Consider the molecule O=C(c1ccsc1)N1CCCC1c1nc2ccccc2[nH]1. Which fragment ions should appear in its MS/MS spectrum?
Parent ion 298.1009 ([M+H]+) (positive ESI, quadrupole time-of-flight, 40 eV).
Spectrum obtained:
110.9908:60 [C5H3OS+]
119.0610:4 [C7H7N2+]
156.0689:27 [C10H8N2+]
169.0772:4 [C11H9N2+]
171.0923:100 [C11H11N2+]
